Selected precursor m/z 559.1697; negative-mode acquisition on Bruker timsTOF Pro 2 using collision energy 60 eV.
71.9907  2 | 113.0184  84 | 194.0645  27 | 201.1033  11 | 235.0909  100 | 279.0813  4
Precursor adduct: [2M-H]-
Identify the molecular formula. C13H16N2O3S
Formula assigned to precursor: C26H31N4O6S2-
Can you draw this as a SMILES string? O=C(O)c1csc(CNC(=O)C2CC3CCC2C3)n1
